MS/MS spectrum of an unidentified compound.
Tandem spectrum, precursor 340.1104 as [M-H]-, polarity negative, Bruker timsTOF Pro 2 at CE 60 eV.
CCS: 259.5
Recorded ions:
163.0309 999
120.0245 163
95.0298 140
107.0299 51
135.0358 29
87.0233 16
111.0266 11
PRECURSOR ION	C18H15FN3O3-
FORMULA	C18H16FN3O3
GROUPS	amide; benzene ring; aryl fluoride
SMILES	CC(C)Oc1ccc(-c2nonc2NC(=O)c2ccc(F)cc2)cc1
NAME	4-fluoro-N-{4-[4-(propan-2-yloxy)phenyl]-1,2,5-oxadiazol-3-yl}benzamide
